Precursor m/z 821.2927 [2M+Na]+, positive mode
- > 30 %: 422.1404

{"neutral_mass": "399.1507", "formula": "C20H19F2N5O2", "rdbe": "13", "instrument": "Bruker timsTOF Pro 2", "collision_energy": "20 eV", "ccs": "277.3"}
